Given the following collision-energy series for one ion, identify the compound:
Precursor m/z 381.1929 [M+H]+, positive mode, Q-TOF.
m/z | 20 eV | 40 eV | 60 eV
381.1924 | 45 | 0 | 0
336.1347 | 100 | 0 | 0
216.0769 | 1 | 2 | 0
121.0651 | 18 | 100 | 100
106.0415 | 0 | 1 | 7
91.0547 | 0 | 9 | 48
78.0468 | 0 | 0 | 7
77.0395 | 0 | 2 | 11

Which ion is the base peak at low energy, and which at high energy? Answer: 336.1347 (C19H18N3O3+) and 121.0651 (C8H9O+), respectively.
Formula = C21H24N4O3
Smiles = COc1cccc(CN(CCN(C)C)C(=O)c2cc(-c3cccnc3)on2)c1
Name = N-[2-(dimethylamino)ethyl]-N-[(3-methoxyphenyl)methyl]-5-(pyridin-3-yl)-1,2-oxazole-3-carboxamide
